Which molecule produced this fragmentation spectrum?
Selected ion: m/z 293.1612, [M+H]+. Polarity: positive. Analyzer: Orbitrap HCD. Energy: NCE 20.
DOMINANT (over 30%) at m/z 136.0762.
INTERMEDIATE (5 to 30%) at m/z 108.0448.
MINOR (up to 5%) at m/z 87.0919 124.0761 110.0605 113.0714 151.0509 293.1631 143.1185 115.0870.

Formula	C14H20N4O3
Smiles	C1CN(C(=O)NCc2cccnc2OCC)C(C)C(=O)N1
